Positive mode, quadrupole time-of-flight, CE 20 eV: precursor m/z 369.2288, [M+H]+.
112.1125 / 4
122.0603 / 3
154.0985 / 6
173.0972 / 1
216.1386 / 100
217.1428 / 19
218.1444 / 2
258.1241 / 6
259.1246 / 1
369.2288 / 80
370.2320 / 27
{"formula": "C21H28N4O2", "precursor_ion": "C21H29N4O2+", "groups": "amide; tertiary amine; benzene ring; piperidine; pyrazole", "smiles": "Cc1nn(C)cc1CC(=O)NC1CC2(CCN(C)CC2)Oc2ccccc21"}
